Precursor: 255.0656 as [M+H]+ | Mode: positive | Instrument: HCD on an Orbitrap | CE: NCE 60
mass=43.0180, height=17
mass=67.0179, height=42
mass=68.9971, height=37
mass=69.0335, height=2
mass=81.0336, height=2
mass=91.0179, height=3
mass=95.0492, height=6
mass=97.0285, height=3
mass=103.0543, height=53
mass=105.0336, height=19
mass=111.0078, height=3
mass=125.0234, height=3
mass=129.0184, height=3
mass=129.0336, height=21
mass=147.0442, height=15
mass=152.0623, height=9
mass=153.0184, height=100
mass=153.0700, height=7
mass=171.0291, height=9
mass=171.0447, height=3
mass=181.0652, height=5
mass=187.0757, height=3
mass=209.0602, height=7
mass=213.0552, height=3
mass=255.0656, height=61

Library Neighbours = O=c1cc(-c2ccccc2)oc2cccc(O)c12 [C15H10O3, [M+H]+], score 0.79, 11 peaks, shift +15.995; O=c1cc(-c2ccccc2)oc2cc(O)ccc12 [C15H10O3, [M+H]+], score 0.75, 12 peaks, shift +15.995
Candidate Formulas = C6H12FN4O4P (+1.2 ppm), C15H10O4 (+1.6 ppm), C16H6N4 (-3.6 ppm), C10H11ClN4O2 (+5.0 ppm); 14 CHNOPSFCl formulas within 5 ppm
Formula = C15H10O4
Precursor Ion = C15H11O4+
Diagnostic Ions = 153.0184 = flavonoid A-ring RDA ion (1,3A+)
Class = Flavones
Smiles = O=c1cc(-c2ccccc2)oc2cc(O)cc(O)c12
Name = chrysin
